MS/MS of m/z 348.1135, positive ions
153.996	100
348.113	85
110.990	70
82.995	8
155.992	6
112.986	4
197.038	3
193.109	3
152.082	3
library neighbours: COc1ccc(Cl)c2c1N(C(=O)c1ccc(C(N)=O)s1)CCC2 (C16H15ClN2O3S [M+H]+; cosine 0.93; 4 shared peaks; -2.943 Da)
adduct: [M+H]+
formula: C15H17N5O3S
fragments: 153.996 C6H4NO2S+; 110.990 C5H3OS+; 82.995 C4H3S+
smiles: O(C)c1ccnc(N2CCN(C(=O)c3ccc(C(N)=O)s3)CC2)n1
name: 5-[4-(4-methoxypyrimidin-2-yl)piperazine-1-carbonyl]thiophene-2-carboxamide
instrument: Bruker timsTOF Pro 2
collision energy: 20/40/60 eV combined
ccs: 172.9
